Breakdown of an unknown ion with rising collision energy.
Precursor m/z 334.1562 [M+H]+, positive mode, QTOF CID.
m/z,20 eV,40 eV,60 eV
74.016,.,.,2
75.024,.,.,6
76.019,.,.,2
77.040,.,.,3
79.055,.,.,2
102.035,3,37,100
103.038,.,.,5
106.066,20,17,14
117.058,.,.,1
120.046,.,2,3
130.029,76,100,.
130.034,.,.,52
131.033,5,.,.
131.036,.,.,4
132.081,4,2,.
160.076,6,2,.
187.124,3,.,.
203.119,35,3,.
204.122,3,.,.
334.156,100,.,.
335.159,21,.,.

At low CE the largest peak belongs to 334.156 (C20H20N3O2+); by high CE, 102.035 (C7H4N+) is largest.
Chemical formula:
C20H19N3O2
Resolved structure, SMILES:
CCN(C(=O)c1ccc(C#N)cc1)C1CCN(c2ccccc2)C1=O
